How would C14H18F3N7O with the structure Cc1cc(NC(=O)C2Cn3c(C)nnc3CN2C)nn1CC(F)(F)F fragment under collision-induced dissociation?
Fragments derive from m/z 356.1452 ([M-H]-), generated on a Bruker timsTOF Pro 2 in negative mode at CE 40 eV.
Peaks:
HIGH (30-100%): m/z 95.049 123.067 [C5H7N4-] 137.083 [C6H9N4-]
MID (5-30%): m/z 96.057 [C4H6N3-] 122.035 [C5H4N3O-] 165.077 [C7H9N4O-] 107.037 [C4H3N4-] 191.093 [C9H11N4O-]
Ion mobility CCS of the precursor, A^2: 187.0
